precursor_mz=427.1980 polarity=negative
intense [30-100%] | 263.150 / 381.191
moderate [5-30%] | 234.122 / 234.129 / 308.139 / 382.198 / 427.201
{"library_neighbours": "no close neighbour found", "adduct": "[M+HCOO]-", "candidate_formulas": "C21H26N4O3 (-1.8 ppm), C14H26N10OS (-3.6 ppm), C19H31N2O4P (-6.1 ppm), C16H34N2O4S2 (+9.9 ppm); 61 CHNOPSFCl formulas within 10 ppm", "formula": "C21H26N4O3", "fragments": "381.191 C21H25N4O3-; 308.139 C18H18N3O2-", "smiles": "O=C(NCc1ccccc1N1CCOCC1)NC1CCOC1c1cccnc1", "instrument": "Bruker timsTOF Pro 2", "collision_energy": "20 eV", "ccs": "204.8"}
